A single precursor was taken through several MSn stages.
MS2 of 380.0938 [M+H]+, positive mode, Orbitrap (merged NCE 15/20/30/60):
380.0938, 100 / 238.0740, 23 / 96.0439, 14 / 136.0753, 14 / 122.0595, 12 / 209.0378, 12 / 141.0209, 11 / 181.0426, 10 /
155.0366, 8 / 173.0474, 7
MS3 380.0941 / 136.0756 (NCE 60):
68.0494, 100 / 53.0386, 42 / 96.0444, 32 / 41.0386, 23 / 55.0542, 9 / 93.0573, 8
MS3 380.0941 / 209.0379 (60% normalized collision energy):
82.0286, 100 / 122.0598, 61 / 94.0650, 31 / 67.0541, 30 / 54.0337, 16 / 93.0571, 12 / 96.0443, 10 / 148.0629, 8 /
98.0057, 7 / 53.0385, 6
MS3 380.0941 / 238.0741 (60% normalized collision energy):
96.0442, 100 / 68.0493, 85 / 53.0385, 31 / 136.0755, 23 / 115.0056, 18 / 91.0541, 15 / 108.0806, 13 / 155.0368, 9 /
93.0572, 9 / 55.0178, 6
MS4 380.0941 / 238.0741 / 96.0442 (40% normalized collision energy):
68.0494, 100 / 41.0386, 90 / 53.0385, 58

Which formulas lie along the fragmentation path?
C16H19ClN5O2S+, minus C8H9ClN4OS gives C8H10NO+
C16H19ClN5O2S+, minus C7H10ClN3 gives C9H9N2O2S+
C16H19ClN5O2S+, minus C5H6N2OS gives C11H13ClN3O+, minus C6H7ClN2 gives C5H6NO+
1. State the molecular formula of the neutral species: C16H18ClN5O2S
2. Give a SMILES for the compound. Cc1cnc2n(c1=O)C(CC(=O)N1CC(Cn3cc(Cl)cn3)C1)CS2
